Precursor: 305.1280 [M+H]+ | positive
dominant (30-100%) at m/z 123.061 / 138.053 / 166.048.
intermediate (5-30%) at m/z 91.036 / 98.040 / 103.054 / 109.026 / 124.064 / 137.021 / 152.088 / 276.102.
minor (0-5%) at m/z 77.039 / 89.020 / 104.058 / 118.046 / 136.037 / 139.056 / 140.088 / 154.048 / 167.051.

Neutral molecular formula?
C14H16F4N2O
Which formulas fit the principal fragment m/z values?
276.102 C13H14F4NO+; 166.048 C6H7F3NO+; 138.053 C5H7F3N+; 137.021 C5H4F3O+; 123.061 C8H8F+; 109.026 C4H4F3+; 103.054 C8H7+; 98.040 C5H5FN+
Can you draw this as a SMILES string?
O=C(NCCc1ccccc1F)C1CNCC1C(F)(F)F
MS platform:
Bruker timsTOF Pro 2
Energy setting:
40 eV
Collision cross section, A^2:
163.1
